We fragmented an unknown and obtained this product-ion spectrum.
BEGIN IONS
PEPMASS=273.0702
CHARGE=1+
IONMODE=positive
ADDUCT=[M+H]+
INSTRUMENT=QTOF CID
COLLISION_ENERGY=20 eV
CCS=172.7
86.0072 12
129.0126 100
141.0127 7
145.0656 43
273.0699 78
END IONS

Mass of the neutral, [M+H]+ basis: 273.0702 - 1.0073 = 272.0629 Da
41 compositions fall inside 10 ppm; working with C14H12N2O2S (+3.6 ppm; RDBE 10).
Can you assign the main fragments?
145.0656 C10H9O+, loss of C4H4N2OS
141.0127 C5H5N2OS+, loss of C9H8O
129.0126 C4H5N2OS+, loss of C10H8O
86.0072 C3H4NS+, loss of C11H9NO2
These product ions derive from Cc1c(CNC(=O)c2cncs2)oc2ccccc12, molecular formula C14H12N2O2S.
Caveat: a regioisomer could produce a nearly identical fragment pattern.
